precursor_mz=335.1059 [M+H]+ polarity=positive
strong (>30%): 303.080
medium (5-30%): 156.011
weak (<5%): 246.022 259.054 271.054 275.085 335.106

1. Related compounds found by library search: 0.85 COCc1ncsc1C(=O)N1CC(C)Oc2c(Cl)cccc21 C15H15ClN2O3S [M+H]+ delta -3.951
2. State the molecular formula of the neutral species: C16H18N2O4S
3. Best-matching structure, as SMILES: c1cc2c(cc1OC)N(C(=O)c1scnc1COC)CC(C)O2
4. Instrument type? Orbitrap ID-X
5. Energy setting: 15% (normalized)
